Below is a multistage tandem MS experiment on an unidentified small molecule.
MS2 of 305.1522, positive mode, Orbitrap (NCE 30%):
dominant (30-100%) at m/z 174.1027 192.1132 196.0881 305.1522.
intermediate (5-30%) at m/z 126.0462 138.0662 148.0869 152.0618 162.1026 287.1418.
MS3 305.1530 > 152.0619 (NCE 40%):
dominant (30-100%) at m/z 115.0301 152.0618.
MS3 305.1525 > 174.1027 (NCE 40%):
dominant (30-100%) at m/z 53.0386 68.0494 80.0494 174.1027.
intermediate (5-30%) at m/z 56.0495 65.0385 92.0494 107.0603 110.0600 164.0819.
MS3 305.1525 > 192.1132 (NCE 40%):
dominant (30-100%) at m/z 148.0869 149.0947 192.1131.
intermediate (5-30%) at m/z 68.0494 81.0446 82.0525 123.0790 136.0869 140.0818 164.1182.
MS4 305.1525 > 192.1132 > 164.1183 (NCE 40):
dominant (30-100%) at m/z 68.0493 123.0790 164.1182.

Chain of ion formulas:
C14H18FN6O+ -(C7H11N3O)-> C7H7FN3+
C14H18FN6O+ -(C4H6FN3O)-> C10H12N3+
C14H18FN6O+ -(C4H4FN3)-> C10H14N3O+ -(CO)-> C9H14N3+
{"adduct": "[M+H]+", "formula": "C14H17FN6O", "smiles": "Fc1cnc(NCC2CCC(c3nc(C4CC4)n[nH]3)O2)nc1"}
